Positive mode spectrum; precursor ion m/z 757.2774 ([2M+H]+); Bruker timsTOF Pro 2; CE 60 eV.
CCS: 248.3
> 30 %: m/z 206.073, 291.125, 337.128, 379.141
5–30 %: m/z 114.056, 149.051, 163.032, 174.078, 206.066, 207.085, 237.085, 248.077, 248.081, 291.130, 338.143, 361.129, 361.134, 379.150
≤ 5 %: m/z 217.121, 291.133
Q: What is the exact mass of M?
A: 378.1339
Q: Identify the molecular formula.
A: C17H19FN4O5
Q: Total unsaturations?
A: 10
Q: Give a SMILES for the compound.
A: CC(=O)N(CC(=O)O)CC1CN(C(=O)c2cc(F)cc3[nH]cnc23)CCO1
